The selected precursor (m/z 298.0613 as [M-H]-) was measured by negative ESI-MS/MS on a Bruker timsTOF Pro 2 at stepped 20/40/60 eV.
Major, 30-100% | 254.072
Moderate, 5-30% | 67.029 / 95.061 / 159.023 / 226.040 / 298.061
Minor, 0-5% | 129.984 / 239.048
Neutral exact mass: 299.0688
Which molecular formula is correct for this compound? C10H13N5O4S
Ion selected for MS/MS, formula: C10H12N5O4S-
Assigned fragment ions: 254.072 C9H12N5O2S-, 226.040 C7H8N5O2S-, 159.023 C5H7N2O2S-, 95.061 C5H7N2-, 67.029 C3H3N2-
What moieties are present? carboxylic acid; sulfonamide; pyrazole
Structural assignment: CCn1nccc1S(=O)(=O)Nc1cnn(C)c1C(=O)O
Compound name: 4-(1-ethyl-1H-pyrazole-5-sulfonamido)-1-methyl-1H-pyrazole-5-carboxylic acid
